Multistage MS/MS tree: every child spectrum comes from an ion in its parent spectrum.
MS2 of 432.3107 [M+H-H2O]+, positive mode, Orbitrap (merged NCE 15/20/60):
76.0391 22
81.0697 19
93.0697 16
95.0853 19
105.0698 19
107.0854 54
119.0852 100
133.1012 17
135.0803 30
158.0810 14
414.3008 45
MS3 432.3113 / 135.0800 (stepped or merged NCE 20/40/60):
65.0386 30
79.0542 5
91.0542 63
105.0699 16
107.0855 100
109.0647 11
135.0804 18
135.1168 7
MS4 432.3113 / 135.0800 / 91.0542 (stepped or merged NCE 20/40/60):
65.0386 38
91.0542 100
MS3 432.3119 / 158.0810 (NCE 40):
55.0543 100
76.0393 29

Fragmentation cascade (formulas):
C26H42NO4+, minus C17H31NO3 gives C9H11O+, minus C2H4O gives C7H7+
C26H42NO4+, minus C19H30O gives C7H12NO3+
FORMULA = C26H43NO5
CLASS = Bile acids, alcohols and derivatives
NP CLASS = Terpenoids > Steroids
SMILES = CC(CCC(=O)NCC(=O)O)C1CCC2C3C(O)CC4CC(O)CCC4(C)C3CCC12C
